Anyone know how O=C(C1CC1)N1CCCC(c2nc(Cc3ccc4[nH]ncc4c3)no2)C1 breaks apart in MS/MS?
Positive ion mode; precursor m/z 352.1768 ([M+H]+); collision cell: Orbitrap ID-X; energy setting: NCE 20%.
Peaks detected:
69.0335 13
84.0808 12
95.0491 2
112.0757 17
131.0604 100
152.1070 29
173.0823 27
180.1021 45
267.1243 5
284.1511 31
352.1768 42
